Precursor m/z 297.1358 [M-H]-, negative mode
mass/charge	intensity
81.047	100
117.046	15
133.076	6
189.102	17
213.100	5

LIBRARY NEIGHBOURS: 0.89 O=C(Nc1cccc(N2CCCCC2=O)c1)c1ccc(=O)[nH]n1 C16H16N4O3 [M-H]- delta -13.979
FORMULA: C16H18N4O2
FRAGMENTS: 189.102 C11H13N2O-; 133.076 C8H9N2-; 117.046 C7H5N2-; 81.047 C4H5N2-
SMILES: Cc1cc(C(=O)Nc2cccc(C(=O)N3CCCC3)c2)[nH]n1
INSTRUMENT: Bruker timsTOF Pro 2
COLLISION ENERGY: 60 eV
CCS: 179.8
